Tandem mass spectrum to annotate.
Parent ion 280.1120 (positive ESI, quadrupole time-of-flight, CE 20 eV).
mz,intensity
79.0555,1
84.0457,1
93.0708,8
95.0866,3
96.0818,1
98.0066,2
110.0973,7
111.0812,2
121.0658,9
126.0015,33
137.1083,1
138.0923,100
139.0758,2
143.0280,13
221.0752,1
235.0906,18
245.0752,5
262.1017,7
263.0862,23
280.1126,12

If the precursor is [M+H]+, then M = 280.1120 - 1.0073 = 279.1047 Da.
Considering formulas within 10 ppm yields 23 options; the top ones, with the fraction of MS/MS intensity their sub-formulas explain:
C10H18FN3O3S -2.0 ppm, 68%
C13H17N3O2S +2.1 ppm, 90%
C12H19ClFNO3 +3.5 ppm, 78%
C11H19FNO4P +4.1 ppm, 77%
m/z 126.0015 cannot arise from C12H19ClFNO3, but from C13H17N3O2S it is readily C5H4NOS+.
Result: C13H17N3O2S explains the most MS/MS signal at +2.1 ppm, RDBE 7.
Formulas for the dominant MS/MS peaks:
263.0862 C13H15N2O2S+, loss of ammonia (H3N)
262.1017 C13H16N3OS+, loss of water (H2O)
235.0906 C12H15N2OS+, loss of formamide (or NH3 + CO) (CH3NO)
143.0280 C5H7N2OS+, loss of C8H11NO
138.0923 C8H12NO+, loss of C5H6N2OS
126.0015 C5H4NOS+, loss of C8H14N2O
121.0658 C8H9O+, loss of C5H9N3OS
110.0973 C7H12N+, loss of C6H6N2O2S
93.0708 C7H9+, loss of C6H9N3O2S
Structural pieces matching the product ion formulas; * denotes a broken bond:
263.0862 *C(=O)CCC(NC(=O)c1cc(C)sn1)C(*)C1CC1
235.0906 *CCC(NC(=O)c1cc(C)sn1)C(*)C1CC1
143.0280 *NC(=O)c1cc(C)sn1
138.0923 *C1CCC(=O)NC1C1CC1
The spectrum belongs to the C13H17N3O2S compound Cc1cc(C(=O)NC2CCC(=O)NC2C2CC2)ns1.
